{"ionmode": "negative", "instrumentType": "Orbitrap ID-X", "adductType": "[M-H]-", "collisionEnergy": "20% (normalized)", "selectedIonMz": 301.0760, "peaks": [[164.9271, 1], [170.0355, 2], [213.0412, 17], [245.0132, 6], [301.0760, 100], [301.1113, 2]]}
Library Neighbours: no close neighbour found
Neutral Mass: 302.0837
Formula: C14H14N4O2S
Fragments: 245.0132 C10H5N4O2S-, 213.0412 C10H5N4O2-
Smiles: c12nc3ccccc3c(=O)n1[nH]c(SCCCC)nc2=O
